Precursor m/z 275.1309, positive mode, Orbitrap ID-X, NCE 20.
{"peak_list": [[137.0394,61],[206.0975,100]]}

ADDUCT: [M+H]+
FORMULA: C14H15FN4O
PRECURSOR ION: C14H16FN4O+
FRAGMENTS: 206.0975 C12H13FNO+, 137.0394 C8H6FO+
SMILES: Cc1cc(C(=O)NC2CC(n3cncn3)C2)ccc1F
